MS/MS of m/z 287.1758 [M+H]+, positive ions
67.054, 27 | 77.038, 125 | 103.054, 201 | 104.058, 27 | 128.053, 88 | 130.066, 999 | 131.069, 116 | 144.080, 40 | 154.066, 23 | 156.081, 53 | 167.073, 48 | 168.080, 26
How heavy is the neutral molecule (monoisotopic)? 286.1681. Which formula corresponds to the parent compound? C17H22N2O2. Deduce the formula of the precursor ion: C17H23N2O2+. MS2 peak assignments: 130.066 C9H8N+, 77.038 C6H5+. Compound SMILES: C1(C)(C)CC(NC(=O)Cn2ccc3ccccc32)CCO1. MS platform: Bruker timsTOF Pro 2. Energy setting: 60 eV. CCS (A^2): 163.6.
